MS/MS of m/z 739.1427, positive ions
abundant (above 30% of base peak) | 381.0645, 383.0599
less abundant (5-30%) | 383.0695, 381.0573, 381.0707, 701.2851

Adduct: [2M+Na]+
Formula: C15H19ClN2O4S
Instrument: Bruker timsTOF Pro 2
Collision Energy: 20 eV
Ccs: 241.5
